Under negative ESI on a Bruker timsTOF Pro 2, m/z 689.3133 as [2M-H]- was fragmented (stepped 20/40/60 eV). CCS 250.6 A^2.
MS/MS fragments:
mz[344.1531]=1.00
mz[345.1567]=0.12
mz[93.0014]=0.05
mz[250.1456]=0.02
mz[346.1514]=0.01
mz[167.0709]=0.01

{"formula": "C16H27NO5S", "fragments": "344.1531 C16H26NO5S-, 93.0014 C2H5O2S-", "smiles": "CCS(=O)(=O)C1CCN(C(=O)CC2(CC(=O)O)CCCC2)CC1", "name": "2-(1-{2-[4-(ethanesulfonyl)piperidin-1-yl]-2-oxoethyl}cyclopentyl)acetic acid"}
